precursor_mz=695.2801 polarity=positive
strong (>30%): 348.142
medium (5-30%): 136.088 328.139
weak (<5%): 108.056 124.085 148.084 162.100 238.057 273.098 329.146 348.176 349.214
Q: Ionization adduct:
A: [2M+H]+
Q: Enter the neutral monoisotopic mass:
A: 347.1358
Q: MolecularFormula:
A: C17H16F3N5
Q: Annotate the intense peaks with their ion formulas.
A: 348.142 C17H17F3N5+; 328.139 C17H16F2N5+; 136.088 C7H10N3+
Q: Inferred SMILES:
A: N#Cc1ccc(N2CCCN(c3cccnn3)CC2)cc1C(F)(F)F
Q: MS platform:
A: Bruker timsTOF Pro 2
Q: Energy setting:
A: 60 eV
Q: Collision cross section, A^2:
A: 238.3
